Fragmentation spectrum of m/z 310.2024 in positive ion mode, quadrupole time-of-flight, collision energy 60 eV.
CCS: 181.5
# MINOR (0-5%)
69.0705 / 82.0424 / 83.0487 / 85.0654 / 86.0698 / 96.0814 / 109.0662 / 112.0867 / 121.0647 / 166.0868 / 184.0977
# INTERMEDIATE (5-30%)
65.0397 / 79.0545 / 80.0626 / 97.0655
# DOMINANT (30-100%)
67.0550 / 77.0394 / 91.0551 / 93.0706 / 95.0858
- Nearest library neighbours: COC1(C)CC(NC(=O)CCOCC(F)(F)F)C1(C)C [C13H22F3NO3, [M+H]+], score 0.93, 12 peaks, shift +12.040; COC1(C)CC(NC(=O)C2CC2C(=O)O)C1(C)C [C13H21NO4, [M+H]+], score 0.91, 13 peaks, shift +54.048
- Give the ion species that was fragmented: [M+H]+
- Suggest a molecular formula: C17H27NO4
- Which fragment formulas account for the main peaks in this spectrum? 95.0858 C7H11+, 93.0706 C7H9+, 67.0550 C5H7+
- DBE: 5
- Structure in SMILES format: COC1(C)CC(NC(=O)C23CCC(C(=O)O)(CC2)C3)C1(C)C
